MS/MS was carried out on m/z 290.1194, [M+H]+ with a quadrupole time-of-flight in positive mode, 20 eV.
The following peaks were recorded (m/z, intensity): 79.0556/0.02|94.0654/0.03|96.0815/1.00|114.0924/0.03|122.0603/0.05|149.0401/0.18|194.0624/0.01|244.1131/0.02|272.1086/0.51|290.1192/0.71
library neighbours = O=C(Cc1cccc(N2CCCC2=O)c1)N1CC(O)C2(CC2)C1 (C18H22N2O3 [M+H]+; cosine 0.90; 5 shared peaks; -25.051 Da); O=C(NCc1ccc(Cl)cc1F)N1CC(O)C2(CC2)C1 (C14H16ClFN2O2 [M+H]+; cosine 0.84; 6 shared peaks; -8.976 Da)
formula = C16H16FNO3
smiles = O=C(Cc1coc2cc(F)ccc12)N1CC(O)C2(CC2)C1
name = 2-(6-fluoro-1-benzofuran-3-yl)-1-{7-hydroxy-5-azaspiro[2.4]heptan-5-yl}ethan-1-one
